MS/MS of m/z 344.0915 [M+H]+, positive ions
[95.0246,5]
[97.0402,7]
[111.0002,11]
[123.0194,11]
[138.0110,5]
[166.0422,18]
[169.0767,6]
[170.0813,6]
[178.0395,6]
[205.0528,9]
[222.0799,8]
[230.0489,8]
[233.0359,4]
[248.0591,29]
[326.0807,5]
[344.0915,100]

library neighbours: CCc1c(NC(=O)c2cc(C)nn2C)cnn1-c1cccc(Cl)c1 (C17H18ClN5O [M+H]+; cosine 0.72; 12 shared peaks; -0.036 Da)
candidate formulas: C11H11F2N7O4 (+0.5 ppm), C13H17N3O6S (+1.2 ppm), C16H14ClN5O2 (+1.8 ppm), C13H20ClF2NO3S (+6.3 ppm), C9H18F5N3OS2 (+9.0 ppm); 88 CHNOPSFCl formulas within 10 ppm
formula: C16H14ClN5O2
fragments: 248.0591 C12H11ClN3O+, 222.0799 C11H13ClN3+, 205.0528 C11H10ClN2+, 123.0194 C5H3N2O2+, 111.0002 C6H4Cl+
groups: amide, benzene ring, pyrazole, aryl chloride
smiles: c1(-n2ncc(NC(=O)c3ccc(=O)[nH]n3)c2CC)cccc(Cl)c1
instrument: Bruker timsTOF Pro 2
collision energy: stepped 20/40/60 eV
ccs: 185.7
